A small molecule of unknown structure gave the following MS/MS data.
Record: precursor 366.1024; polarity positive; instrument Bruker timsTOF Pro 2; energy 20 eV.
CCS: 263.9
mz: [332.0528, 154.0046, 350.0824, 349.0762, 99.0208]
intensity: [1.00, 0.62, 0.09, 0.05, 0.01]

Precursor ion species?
[M+NH4]+
What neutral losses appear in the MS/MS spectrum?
H3N (ammonia from the adduct) to 349.0762
Formula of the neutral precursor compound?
C17H14ClFN2O3
Structure, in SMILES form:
NC(=O)c1ccc(Cl)c(NC(=O)C2(Oc3ccccc3F)CC2)c1
